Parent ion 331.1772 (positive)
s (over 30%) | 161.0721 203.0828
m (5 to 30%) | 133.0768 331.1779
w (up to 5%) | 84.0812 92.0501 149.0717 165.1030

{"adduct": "[M+H]+", "formula": "C17H22N4O3", "fragments": "203.0828 C11H11N2O2+; 161.0721 C9H9N2O+; 133.0768 C8H9N2+", "smiles": "C1CCC(NC(=O)CCn2c(=O)n(C)c3ccccc32)C(=O)NC1", "name": "3-(3-methyl-2-oxo-2,3-dihydro-1H-1,3-benzodiazol-1-yl)-N-(2-oxoazepan-3-yl)propanamide", "instrument": "Bruker timsTOF Pro 2", "collision_energy": "stepped 20/40/60 eV", "ccs": "182.0"}
